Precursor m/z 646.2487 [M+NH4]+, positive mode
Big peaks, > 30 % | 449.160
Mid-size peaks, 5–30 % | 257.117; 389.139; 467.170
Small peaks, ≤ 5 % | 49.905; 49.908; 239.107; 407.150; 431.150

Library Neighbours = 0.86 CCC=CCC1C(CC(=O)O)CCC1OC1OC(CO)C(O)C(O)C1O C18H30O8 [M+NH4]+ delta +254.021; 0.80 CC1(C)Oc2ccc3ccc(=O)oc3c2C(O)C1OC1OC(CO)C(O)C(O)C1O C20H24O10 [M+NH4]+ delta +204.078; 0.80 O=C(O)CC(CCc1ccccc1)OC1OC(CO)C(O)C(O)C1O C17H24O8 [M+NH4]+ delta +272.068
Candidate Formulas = C33H37FO9S (+1.0 ppm), C32H36O13 (-1.1 ppm), C17H34F6N6O12 (+1.6 ppm), C20H42ClFN6O9S2 (+3.4 ppm); 448 CHNOPSFCl formulas within 5 ppm
Formula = C32H36O13
Precursor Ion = C32H40NO13+
Class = Phenylpropanoids and polyketides > Macrolides and analogues
Np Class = Terpenoids; Monoterpenoids; Secoiridoid monoterpenoids
Smiles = CC=C1C(OC2OC(CO)C(O)C(O)C2O)OC=C2C(=O)OCCc3ccc(O)c(c3)Oc3ccc(cc3)CCOC(=O)CC21
Reported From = Fraxinus uhdei
Instrument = Orbitrap ID-X
Collision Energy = NCE 15
